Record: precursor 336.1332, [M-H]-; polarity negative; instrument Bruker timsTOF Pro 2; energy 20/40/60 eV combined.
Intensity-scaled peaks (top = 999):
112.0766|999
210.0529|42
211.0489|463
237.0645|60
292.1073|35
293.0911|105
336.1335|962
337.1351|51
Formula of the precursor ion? C17H17F3N3O-. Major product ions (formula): 293.0911 C15H12F3N2O-; 211.0489 C10H6F3N2-; 112.0766 C6H10NO-. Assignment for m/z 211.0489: C10H6F3N2-. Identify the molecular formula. C17H18F3N3O. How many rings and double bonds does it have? 9. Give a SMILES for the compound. CNC(=O)C1(C)CCN(c2ccnc3cc(C(F)(F)F)ccc23)C1.
